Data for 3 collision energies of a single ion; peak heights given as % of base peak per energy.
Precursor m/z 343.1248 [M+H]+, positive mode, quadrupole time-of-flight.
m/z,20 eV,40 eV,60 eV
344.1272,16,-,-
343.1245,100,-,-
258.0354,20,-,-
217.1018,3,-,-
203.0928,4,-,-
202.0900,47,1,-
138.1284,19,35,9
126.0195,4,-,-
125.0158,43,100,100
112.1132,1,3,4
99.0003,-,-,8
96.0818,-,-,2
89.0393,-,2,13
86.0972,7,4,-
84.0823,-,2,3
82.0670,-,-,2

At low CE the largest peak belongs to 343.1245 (C16H24ClN2O2S+); by high CE, 125.0158 (C7H6Cl+) is largest.
{"fragments": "258.0354 C11H13ClNO2S+, 202.0900 C9H16NO2S+, 138.1284 C9H16N+, 125.0158 C7H6Cl+, 89.0393 C7H5+", "formula": "C16H23ClN2O2S", "name": "3-{[(4-chlorophenyl)methyl]amino}-4-(piperidin-1-yl)-1lambda6-thiolane-1,1-dione", "smiles": "O=S1(=O)CC(NCc2ccc(Cl)cc2)C(N2CCCCC2)C1"}
